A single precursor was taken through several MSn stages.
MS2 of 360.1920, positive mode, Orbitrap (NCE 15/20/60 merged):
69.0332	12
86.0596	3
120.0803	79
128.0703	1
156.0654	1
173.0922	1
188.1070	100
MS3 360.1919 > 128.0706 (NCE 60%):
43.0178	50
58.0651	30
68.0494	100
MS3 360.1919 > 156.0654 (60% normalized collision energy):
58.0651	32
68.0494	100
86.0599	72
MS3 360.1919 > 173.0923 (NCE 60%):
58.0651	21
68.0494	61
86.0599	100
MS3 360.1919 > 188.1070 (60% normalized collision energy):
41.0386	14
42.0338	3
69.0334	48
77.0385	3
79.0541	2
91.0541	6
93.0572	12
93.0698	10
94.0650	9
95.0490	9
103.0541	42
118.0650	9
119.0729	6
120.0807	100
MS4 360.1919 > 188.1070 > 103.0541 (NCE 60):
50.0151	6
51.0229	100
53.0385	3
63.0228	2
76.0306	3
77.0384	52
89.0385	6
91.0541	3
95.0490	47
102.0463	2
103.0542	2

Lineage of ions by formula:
C19H26N3O4+ -(C13H16N2O2)-> C6H10NO2+
C19H26N3O4+ -(C12H16N2O)-> C7H10NO3+
C19H26N3O4+ -(C12H13NO)-> C7H13N2O3+
C19H26N3O4+ -(C7H12N2O3)-> C12H14NO+ -(C4H7NO)-> C8H7+
adduct: [M+H]+
formula: C19H25N3O4
smiles: CC(=O)N1CC(O)CC1C(=O)NC(C)c1ccc(NC(=O)C2CC2)cc1
